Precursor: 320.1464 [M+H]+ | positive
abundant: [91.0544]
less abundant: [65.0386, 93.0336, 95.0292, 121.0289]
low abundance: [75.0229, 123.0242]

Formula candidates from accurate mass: C13H25N3O2S2 (+1.0 ppm), C18H19F2NO2 (+2.3 ppm), C10H18FN7O4 (-4.1 ppm); 40 CHNOPSFCl formulas within 10 ppm
Based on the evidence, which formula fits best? C18H19F2NO2
Report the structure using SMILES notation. CCC(CNC(=O)c1ccccc1OC(F)F)c1ccccc1
Instrument: Bruker timsTOF Pro 2
CE: 60 eV
Collision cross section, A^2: 170.0
